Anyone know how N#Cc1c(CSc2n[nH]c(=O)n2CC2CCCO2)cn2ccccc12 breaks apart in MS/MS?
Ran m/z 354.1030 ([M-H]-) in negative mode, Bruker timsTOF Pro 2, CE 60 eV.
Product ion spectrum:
strong (>30%): 71.9793 199.0426
medium (5-30%): 127.9924 141.0458
weak (<5%): 125.0720 166.0614
Collision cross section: 188.2
